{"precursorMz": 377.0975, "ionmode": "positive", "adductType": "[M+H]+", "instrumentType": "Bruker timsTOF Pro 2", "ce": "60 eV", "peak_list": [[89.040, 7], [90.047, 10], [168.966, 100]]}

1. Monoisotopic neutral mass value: 376.0899
2. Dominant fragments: 168.966 C7H6Br+; 90.047 C7H6+; 89.040 C7H5+
3. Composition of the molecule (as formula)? C17H21BrN4O
4. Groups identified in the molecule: amide; secondary amine; benzene ring; piperazine; pyrazole; aryl bromide
5. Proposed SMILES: Cc1nn(Cc2cccc(Br)c2)c(C)c1C(=O)N1CCNCC1
